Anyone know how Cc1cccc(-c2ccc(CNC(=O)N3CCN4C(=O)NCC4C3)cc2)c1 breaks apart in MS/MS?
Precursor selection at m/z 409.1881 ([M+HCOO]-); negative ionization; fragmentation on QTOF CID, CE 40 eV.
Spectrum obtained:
          m/e Rel. Int. [%]           ion
      83.0242            22      C3H3N2O-
     140.0835           100     C6H10N3O-
     167.0852            10       C13H11-
     167.0902             5
     167.0982             4
     194.0980            16      C14H12N-
     222.0941            19
     304.1479             3
     325.1848             2
     342.1110             2
     363.1810             7   C21H23N4O2-
